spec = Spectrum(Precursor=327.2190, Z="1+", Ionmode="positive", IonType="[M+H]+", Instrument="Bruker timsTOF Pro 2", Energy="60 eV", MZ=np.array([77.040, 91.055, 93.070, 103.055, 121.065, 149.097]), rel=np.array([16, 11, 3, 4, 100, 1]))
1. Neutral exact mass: 326.2107
2. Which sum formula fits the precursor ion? C19H27N4O+
3. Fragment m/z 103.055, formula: C8H7+
4. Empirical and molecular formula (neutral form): C19H26N4O
5. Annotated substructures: tertiary amine, aniline nitrogen, benzene ring, piperazine
6. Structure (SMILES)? c1(C)cc(OCC)ccc1CN1CCN(c2nccnc2C)CC1
